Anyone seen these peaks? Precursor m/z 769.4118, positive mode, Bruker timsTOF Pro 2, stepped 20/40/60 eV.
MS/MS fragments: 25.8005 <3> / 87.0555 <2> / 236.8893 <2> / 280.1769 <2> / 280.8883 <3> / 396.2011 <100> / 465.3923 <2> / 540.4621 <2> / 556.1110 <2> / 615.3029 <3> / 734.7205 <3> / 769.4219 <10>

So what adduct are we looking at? [2M+Na]+
Deduce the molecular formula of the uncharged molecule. C19H27N5O3
Formula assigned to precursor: C38H54N10NaO6+
Assigned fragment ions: 396.2011 C19H27N5NaO3+
What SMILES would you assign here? O=C(N1CCCC1)N1CCC(C(=O)N2CCCC2c2ccc(O)nn2)CC1
Q: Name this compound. 6-{1-[1-(pyrrolidine-1-carbonyl)piperidine-4-carbonyl]pyrrolidin-2-yl}pyridazin-3-ol
